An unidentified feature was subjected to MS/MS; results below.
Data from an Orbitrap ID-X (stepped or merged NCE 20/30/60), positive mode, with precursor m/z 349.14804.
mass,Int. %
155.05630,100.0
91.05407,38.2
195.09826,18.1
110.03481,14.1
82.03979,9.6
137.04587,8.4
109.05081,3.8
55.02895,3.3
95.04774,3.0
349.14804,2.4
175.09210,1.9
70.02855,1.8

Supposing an [M+H]+ ion, M works out to 349.14804 - 1.0073 = 348.1408 Da.
formula_candidates=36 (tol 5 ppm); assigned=C17H18F2N4O2; error=+2.8 ppm; rdbe=10
Working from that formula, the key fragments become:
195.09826 C12H13F2+, loss of C5H6N4O2
155.05630 C5H7N4O2+, loss of C12H12F2
137.04587 C5H5N4O+, loss of C12H14F2O
110.03481 C4H4N3O+, loss of C13H15F2NO
109.05081 C4H5N4+, loss of C13H14F2O2
91.05407 C7H7+, loss of C10H12F2N4O2
Annotation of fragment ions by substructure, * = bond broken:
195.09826 *C1(c2ccccc2)CCC(F)(F)CC1
155.05630 *Nc1ncc(C(=O)NO)cn1
137.04587 *NC(=O)c1cnc(N*)nc1
Compound: O=C(NO)c1cnc(NC2(c3ccccc3)CCC(F)(F)CC2)nc1; Formula: C17H18F2N4O2
Compound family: Diazines / Pyrimidines and pyrimidine derivatives
